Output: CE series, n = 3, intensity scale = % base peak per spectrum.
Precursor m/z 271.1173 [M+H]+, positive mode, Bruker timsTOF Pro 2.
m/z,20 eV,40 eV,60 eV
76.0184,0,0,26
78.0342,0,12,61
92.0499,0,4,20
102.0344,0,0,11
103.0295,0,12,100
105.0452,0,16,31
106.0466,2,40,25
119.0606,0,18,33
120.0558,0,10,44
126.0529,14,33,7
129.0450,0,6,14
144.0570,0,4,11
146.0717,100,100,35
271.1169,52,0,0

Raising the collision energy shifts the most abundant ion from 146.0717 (C8H8N3+) to 103.0295 (C6H3N2+).
Q: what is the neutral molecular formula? C12H13F3N4. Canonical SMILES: N#Cc1cccnc1N1CCN(CC(F)(F)F)CC1.
